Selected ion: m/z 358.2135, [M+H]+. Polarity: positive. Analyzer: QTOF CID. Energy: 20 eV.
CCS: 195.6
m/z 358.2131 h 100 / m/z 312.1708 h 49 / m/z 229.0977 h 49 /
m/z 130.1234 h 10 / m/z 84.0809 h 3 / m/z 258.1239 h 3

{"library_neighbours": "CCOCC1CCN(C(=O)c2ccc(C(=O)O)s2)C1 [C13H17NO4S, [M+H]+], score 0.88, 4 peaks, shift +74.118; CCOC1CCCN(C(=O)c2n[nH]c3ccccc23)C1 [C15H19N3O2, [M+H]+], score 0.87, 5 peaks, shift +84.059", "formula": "C20H27N3O3", "neutral_losses": "C2H6O (ethanol) to 312.1708", "smiles": "CCOC1CCN(C(=O)c2nn(-c3cccc(C(C)C)c3)cc2O)CC1"}
